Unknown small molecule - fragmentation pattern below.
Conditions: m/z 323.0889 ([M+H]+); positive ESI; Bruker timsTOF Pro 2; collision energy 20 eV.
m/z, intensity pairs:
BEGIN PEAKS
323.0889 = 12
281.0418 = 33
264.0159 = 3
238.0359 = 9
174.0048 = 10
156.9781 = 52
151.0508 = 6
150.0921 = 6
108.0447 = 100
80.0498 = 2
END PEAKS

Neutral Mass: 322.0810
Neutral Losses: C3H6 (propene) to 281.0418
Formula: C15H18N2O2S2
Smiles: CCCOc1ncccc1CNC(=O)c1sccc1SC
